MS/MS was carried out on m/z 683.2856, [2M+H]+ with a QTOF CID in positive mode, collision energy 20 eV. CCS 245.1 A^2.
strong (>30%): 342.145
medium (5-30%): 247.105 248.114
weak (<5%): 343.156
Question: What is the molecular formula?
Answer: C18H19N3O4
Question: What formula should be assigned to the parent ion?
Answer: C36H39N6O8+
